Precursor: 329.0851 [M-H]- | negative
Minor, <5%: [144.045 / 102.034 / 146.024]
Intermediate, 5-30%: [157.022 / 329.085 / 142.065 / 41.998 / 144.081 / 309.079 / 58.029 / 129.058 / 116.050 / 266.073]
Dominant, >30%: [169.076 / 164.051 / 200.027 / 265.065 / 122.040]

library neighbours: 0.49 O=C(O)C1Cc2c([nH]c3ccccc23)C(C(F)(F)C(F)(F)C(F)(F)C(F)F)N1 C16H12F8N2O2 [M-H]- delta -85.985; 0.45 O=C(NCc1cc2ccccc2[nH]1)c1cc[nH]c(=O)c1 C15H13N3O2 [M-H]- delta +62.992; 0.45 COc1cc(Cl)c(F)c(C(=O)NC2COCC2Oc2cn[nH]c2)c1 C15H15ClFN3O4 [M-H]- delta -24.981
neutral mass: 330.0935
candidate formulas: C12H17F3O7 (-0.8 ppm), C19H11FN4O (+2.1 ppm), C18H16ClFN2O (-3.5 ppm); 42 CHNOPSFCl formulas within 5 ppm
formula: C18H16ClFN2O
precursor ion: C18H15ClFN2O-
fragments: 169.076 C11H9N2-; 142.065 C10H8N-; 122.040 C7H5FN-
diagnostic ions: 41.998 = cyanate
groups: amide, benzene ring, indole, aryl fluoride, aryl chloride
smiles: O=C(CCc1ccc2[nH]ccc2c1)NCc1ccc(F)c(Cl)c1
name: N-[(3-CHLORO-4-FLUOROPHENYL)METHYL]-3-(1H-INDOL-5-YL)PROPANAMIDE
instrument: Orbitrap ID-X
collision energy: NCE 45
